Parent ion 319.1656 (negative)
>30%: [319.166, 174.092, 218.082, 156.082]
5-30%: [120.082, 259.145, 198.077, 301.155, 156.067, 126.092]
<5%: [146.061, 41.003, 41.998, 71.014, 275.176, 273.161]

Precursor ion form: [M-H]-. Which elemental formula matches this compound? C17H24N2O4. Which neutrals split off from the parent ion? H2O (water) to 301.155. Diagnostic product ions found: 41.998 = cyanate. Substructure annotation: carboxylic acid; amide; secondary amine; benzene ring. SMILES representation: CCc1ccccc1NC(=O)CC(NCC1CCCO1)C(=O)O. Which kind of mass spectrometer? Orbitrap ID-X. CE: stepped or merged NCE 20/30/60.
